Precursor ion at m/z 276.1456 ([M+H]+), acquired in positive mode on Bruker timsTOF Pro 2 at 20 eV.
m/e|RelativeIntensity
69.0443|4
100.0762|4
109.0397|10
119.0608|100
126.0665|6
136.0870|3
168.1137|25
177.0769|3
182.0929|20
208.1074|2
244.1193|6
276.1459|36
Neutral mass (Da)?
275.1382
Which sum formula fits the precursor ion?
C13H18N5O2+
Main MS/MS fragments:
244.1193 C12H14N5O+; 182.0929 C8H12N3O2+; 168.1137 C8H14N3O+; 126.0665 C5H8N3O+; 119.0608 C7H7N2+; 109.0397 C5H5N2O+; 100.0762 C5H10NO+; 69.0443 C3H5N2+
What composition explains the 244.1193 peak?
C12H14N5O+
Can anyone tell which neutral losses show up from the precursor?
CH4O (methanol) to 244.1193
What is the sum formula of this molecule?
C13H17N5O2
Rings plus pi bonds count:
8
Substructure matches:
amide; methoxy; pyrrolidine; imidazole
Elucidated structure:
COC1CC(c2ncc[nH]2)N(C(=O)c2c[nH]c(C)n2)C1
